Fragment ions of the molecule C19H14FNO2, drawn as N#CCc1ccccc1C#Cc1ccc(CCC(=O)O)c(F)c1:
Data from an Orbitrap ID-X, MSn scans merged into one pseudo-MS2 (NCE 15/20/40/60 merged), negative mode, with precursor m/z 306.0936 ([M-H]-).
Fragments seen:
286.0861 100
258.0914 50
164.0504 21
216.0813 11
259.0754 10
256.0759 8
140.0505 8
41.0031 5
242.0968 5
244.0759 4
214.0655 4
230.0968 3
